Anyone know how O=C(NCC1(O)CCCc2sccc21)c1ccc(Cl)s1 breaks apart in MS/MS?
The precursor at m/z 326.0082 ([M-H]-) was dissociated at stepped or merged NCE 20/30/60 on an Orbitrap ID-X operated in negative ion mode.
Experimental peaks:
big peaks (> 30 %): 326.0068 208.0426 116.9564 80.9798 41.9980 | mid-size peaks (5–30 %): 138.0012 | small peaks (≤ 5 %): 307.9963 290.0303
